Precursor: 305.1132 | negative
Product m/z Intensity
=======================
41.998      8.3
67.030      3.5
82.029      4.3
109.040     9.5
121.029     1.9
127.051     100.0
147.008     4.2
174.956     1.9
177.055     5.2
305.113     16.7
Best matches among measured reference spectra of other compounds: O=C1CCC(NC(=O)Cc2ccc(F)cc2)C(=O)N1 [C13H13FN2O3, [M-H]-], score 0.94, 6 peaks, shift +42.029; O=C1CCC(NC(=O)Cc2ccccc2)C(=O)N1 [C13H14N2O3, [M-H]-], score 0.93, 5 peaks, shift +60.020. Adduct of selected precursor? [M-H]-. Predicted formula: C15H18N2O5. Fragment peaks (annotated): 177.055 C10H9O3-, 127.051 C5H7N2O2-, 109.040 C5H5N2O-, 82.029 C4H4NO-, 67.030 C3H3N2-, 41.998 CNO-. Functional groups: amide, imide, methoxy, benzene ring. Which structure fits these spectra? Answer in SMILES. COc1ccc(CC(=O)NC2CCC(=O)NC2=O)cc1OC. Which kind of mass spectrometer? Orbitrap ID-X. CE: merged NCE 15/20/60.
